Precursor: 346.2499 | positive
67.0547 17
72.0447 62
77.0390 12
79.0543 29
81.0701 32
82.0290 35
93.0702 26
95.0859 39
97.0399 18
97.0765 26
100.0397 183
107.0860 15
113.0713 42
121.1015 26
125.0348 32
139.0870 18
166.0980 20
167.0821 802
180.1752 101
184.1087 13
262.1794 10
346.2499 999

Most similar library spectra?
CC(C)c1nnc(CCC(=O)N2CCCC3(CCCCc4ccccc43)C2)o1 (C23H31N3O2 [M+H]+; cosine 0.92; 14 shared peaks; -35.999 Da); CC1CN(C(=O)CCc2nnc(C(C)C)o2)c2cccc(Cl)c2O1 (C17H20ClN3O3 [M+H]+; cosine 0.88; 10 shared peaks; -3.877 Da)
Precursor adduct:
[M+H]+
What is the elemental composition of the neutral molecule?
C20H31N3O2
What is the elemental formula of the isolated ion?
C20H32N3O2+
Interpreted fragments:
180.1752 C12H22N+; 167.0821 C8H11N2O2+; 125.0348 C5H5N2O2+; 113.0713 C5H9N2O+; 95.0859 C7H11+; 82.0290 C4H4NO+; 81.0701 C6H9+; 72.0447 C3H6NO+
Structure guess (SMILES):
CC(C)c1nnc(CCC(=O)N2CCCC2CC2CC3CCC2C3)o1
Annotated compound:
1-[2-({bicyclo[2.2.1]heptan-2-yl}methyl)pyrrolidin-1-yl]-3-[5-(propan-2-yl)-1,3,4-oxadiazol-2-yl]propan-1-one
Which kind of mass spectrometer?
Bruker timsTOF Pro 2
CE:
20/40/60 eV combined
Collision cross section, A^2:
194.7
